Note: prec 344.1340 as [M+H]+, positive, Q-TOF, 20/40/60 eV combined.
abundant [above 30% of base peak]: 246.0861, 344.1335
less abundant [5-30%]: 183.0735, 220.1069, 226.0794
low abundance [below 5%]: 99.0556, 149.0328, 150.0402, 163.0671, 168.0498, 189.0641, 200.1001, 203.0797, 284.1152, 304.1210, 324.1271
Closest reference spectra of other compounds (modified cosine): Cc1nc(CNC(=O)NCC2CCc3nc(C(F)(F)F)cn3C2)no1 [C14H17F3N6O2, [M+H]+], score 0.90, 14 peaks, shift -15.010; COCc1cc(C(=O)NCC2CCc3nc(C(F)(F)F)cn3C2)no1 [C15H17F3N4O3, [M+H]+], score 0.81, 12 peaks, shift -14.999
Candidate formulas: C13H23F2NO5S (+0.7 ppm), C14H16F3N5O2 (+3.2 ppm), C14H24F3NOS2 (+4.6 ppm), C10H23FN5O3PS (+7.0 ppm); 59 CHNOPSFCl formulas within 10 ppm
Molecular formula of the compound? C14H16F3N5O2
Which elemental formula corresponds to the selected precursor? C14H17F3N5O2+
For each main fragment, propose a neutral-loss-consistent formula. 246.0861 C10H11F3N3O+; 203.0797 C9H10F3N2+; 189.0641 C8H8F3N2+
Substructures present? urea, imidazole, trifluoromethyl
Structure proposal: C1CC(CNC(=O)Nc2cc(C)on2)Cn2cc(C(F)(F)F)nc21
Identify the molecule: 3-(5-methyl-1,2-oxazol-3-yl)-1-{[2-(trifluoromethyl)-5H,6H,7H,8H-imidazo[1,2-a]pyridin-6-yl]methyl}urea
